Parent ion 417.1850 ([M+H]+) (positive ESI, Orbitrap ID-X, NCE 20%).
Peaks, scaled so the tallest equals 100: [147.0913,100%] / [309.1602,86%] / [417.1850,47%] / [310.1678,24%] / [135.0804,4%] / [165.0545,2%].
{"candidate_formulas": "C22H28N2O4S (+1.8 ppm), C25H24F4O (+3.4 ppm), C13H33N6O3PS2 (-3.8 ppm), C19H26F2N2O6 (+4.4 ppm); 72 CHNOPSFCl formulas within 5 ppm", "formula": "C22H28N2O4S", "fragments": "310.1678 C19H22N2O2+, 309.1602 C19H21N2O2+, 147.0913 C9H11N2+, 135.0804 C9H11O+", "smiles": "CCCS(=O)(=O)N1CCCc2cc(NC(=O)Cc3ccc(OCC)cc3)ccc21"}
